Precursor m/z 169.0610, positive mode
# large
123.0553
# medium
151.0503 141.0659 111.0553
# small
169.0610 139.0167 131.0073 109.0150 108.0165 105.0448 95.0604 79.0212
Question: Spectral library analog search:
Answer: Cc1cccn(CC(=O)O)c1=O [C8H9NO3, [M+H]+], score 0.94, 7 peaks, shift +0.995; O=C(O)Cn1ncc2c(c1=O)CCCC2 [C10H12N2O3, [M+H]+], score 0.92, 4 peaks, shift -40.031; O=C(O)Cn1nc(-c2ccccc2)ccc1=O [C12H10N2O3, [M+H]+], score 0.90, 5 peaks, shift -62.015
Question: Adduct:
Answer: [M+H]+
Question: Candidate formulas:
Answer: C7H8N2O3 (+1.4 ppm), C5H10F2N2S (+2.7 ppm)
Question: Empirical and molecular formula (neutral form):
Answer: C7H8N2O3
Question: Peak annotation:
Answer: 141.0659 C6H9N2O2+; 123.0553 C6H7N2O+; 111.0553 C5H7N2O+
Question: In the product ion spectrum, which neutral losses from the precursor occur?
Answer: CO (carbon monoxide) to 141.0659, CH2O2 (formic acid (or H2O + CO)) to 123.0553
Question: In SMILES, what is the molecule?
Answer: Cc1ccc(=O)n(CC(=O)O)n1
Question: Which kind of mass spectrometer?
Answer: Orbitrap ID-X
Question: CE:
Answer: NCE 20
